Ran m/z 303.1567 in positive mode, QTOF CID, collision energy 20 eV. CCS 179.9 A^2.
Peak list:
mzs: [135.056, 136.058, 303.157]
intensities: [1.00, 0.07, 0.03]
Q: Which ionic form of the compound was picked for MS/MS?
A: [M+H]+
Q: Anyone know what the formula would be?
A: C14H18N6O2
Q: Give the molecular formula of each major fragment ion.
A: 135.056 C7H7N2O+
Q: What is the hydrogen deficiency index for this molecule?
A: 9
Q: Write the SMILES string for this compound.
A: CNc1ccc(C(=O)N2CCCCC2c2nc(=O)[nH][nH]2)cn1
